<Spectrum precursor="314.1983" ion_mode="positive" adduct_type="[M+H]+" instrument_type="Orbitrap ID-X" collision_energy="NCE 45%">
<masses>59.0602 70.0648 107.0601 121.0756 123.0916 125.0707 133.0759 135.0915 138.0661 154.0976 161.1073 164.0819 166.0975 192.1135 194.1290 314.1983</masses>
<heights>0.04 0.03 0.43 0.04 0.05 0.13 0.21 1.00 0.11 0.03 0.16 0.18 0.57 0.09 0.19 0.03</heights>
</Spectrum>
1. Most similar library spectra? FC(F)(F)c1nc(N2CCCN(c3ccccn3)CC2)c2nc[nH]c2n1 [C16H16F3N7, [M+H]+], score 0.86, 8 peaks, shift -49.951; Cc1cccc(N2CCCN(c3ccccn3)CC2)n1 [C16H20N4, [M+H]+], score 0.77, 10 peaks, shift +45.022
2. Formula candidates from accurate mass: C14H24FN5O2 (-1.2 ppm), C17H23N5O (+2.4 ppm), C13H28FNO6 (+3.1 ppm), C9H27N7O3S (+4.5 ppm); 9 CHNOPSFCl formulas within 5 ppm
3. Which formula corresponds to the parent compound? C17H23N5O
4. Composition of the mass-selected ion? C17H24N5O+
5. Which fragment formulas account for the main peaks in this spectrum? 166.0975 C8H12N3O+, 135.0915 C8H11N2+, 107.0601 C6H7N2+
6. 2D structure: C1CCN(c2ccccn2)CCN1c1cc(OCC)nc(C)n1
